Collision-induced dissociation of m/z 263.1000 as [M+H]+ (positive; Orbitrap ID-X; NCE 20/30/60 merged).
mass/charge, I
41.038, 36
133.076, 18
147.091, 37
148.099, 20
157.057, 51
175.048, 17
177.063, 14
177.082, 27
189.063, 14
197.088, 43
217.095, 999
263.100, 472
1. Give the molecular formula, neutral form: C11H13F3N2O2
2. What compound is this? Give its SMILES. c1(C(F)(F)F)nn(C(CC)C(=O)O)c2c1CCC2
